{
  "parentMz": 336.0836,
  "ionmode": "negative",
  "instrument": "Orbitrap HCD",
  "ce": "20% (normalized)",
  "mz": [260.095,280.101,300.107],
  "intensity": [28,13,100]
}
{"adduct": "[M+Cl]-", "formula": "C12H14F3N5O", "smiles": "Cc1nn(C)c(C)c1-c1cc(C(=O)NCC(F)(F)F)[nH]n1"}
